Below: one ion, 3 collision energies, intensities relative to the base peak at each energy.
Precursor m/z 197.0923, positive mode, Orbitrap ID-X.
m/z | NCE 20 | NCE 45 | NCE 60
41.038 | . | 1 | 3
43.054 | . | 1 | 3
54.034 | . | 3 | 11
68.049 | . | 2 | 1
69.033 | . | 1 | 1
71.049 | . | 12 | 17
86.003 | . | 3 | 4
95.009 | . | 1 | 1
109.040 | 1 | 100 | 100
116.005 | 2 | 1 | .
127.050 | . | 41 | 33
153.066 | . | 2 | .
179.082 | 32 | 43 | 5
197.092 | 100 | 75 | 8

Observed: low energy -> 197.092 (C9H13N2O3+) base peak; high energy -> 109.040 (C5H5N2O+) base peak.
Q: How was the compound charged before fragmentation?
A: [M+H]+
Q: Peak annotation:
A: 179.082 C9H11N2O2+; 127.050 C5H7N2O2+; 109.040 C5H5N2O+; 71.049 C4H7O+
Q: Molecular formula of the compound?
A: C9H12N2O3
Q: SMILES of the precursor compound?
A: Cn1nc(C(=O)O)cc1C1CCCO1
